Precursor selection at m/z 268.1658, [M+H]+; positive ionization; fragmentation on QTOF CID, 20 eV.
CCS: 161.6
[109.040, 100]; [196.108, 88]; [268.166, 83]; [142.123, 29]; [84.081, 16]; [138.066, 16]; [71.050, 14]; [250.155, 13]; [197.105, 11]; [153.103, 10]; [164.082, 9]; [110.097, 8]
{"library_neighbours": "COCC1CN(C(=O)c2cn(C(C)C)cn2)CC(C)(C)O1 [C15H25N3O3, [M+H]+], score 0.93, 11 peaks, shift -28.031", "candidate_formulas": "C13H21N3O3 (+0.9 ppm), C7H22N7O2P (+4.7 ppm), C13H21F4N (-9.3 ppm); 10 CHNOPSFCl formulas within 10 ppm", "formula": "C13H21N3O3", "smiles": "COCC1CN(C(=O)c2cn(C)cn2)CC(C)(C)O1"}
